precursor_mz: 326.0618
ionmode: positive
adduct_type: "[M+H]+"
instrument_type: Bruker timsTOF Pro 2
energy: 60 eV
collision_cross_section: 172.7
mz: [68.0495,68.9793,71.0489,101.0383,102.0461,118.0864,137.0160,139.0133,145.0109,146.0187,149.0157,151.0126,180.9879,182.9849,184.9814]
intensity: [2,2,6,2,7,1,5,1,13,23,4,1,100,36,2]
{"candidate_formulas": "C15H16ClNO3S (+1.8 ppm), C9H11F3N5O3P (-2.0 ppm), C12H11F4NO5 (-8.7 ppm); 85 CHNOPSFCl formulas within 10 ppm", "formula": "C15H16ClNO3S", "fragments": "180.9879 C9H6ClS+; 146.0187 C9H6S+; 145.0109 C9H5S+", "smiles": "COCC1(O)CN(C(=O)Cc2csc3ccc(Cl)cc23)C1"}
